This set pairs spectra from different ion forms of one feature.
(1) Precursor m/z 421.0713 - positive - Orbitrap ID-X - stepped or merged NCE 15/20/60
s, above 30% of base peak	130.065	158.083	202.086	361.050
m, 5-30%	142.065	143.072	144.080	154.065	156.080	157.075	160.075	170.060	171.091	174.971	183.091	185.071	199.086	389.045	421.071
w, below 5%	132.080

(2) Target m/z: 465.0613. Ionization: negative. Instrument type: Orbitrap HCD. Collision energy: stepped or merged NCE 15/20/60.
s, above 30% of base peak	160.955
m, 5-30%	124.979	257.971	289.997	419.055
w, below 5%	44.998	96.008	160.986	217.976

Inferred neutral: 420.0640 from 421.0713 as [M+H]+, 420.0631 from 465.0613 as [M+HCOO]-
formula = C20H18Cl2N2O4
fragments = from the [M+HCOO]- precursor, 419.055 C20H17Cl2N2O4-; 257.971 C10H6Cl2NO3-; 160.955 C6H3Cl2O-; 124.979 C6H2ClO-
smiles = COC(=O)C(Cc1c[nH]c2ccccc12)NC(=O)COc1ccc(Cl)cc1Cl
